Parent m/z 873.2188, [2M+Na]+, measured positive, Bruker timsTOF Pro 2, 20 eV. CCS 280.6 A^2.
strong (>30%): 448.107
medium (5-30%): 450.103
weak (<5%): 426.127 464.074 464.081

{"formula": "C20H19N5O4S", "rdbe": "14"}
